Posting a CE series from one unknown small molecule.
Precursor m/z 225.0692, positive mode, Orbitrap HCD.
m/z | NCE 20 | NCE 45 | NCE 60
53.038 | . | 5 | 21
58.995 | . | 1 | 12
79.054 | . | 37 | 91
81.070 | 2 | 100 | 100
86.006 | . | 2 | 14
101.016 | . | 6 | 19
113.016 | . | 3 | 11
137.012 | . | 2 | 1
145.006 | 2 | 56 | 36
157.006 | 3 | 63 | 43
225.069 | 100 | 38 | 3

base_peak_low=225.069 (C10H13N2O2S+); base_peak_high=81.070 (C6H9+)
- Which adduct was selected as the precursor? [M+H]+
- For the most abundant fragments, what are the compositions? 157.006 C5H5N2O2S+; 145.006 C4H5N2O2S+; 113.016 C4H5N2S+; 101.016 C3H5N2S+; 86.006 C3H4NS+; 81.070 C6H9+; 79.054 C6H7+; 53.038 C4H5+
- Which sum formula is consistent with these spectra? C10H12N2O2S
- Annotation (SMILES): O=C(O)c1cnc(N2CC3CCC2C3)s1
